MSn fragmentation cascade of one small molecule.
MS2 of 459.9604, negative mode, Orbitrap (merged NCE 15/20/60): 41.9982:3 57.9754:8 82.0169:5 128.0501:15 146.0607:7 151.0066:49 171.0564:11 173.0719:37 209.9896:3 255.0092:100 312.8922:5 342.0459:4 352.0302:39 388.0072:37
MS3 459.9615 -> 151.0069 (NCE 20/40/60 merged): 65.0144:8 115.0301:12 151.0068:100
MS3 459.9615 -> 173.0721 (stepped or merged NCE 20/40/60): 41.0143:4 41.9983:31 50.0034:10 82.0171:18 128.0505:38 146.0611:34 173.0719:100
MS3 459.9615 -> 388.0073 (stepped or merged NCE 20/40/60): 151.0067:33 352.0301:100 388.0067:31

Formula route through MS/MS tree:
C18H14Cl4N3OS- -(C8H5Cl4NS)-> C10H9N2O-
C18H14Cl4N3OS- -(Cl2H2)-> C18H12Cl2N3OS-
{"adduct": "[M-H]-", "formula": "C18H15Cl4N3OS", "smiles": "O=C(C=Cc1ccccc1)NC(NC(=S)Nc1ccc(Cl)cc1)C(Cl)(Cl)Cl"}
